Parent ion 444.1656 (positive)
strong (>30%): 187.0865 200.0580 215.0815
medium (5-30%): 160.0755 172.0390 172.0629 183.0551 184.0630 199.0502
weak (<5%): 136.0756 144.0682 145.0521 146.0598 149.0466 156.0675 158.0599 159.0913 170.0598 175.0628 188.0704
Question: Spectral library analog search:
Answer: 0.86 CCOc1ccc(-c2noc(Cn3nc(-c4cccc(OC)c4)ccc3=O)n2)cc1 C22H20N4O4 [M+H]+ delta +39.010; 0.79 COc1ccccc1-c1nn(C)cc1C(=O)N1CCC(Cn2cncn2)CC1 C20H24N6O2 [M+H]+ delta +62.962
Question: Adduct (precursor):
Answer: [M+H]+
Question: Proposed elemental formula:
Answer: C24H21N5O4
Question: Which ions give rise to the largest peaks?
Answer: 215.0815 C12H11N2O2+; 200.0580 C11H8N2O2+; 199.0502 C11H7N2O2+; 187.0865 C11H11N2O+; 184.0630 C11H8N2O+; 183.0551 C11H7N2O+; 172.0390 C10H6NO2+; 136.0756 C8H10NO+
Question: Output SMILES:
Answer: COc1ccccc1-c1ccc(=O)n(CC(=O)Nc2ccccc2-c2ccc(=O)n(C)n2)n1
Question: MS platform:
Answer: Orbitrap ID-X
Question: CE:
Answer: NCE 60%
